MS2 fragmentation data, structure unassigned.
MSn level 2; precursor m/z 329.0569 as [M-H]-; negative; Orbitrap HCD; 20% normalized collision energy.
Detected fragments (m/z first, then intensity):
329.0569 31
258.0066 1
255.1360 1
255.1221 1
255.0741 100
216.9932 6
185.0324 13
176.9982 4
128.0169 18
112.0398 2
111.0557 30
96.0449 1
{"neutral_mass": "330.0650", "precursor_ion": "C14H12F3N2O2S-", "fragments": "128.0169 C5H6NOS-", "formula": "C14H13F3N2O2S", "rdbe": "8", "groups": "amide; thioether; benzene ring; trifluoromethyl", "smiles": "Cc1nc(SCC(=O)Nc2cccc(C(F)(F)F)c2)oc1C"}
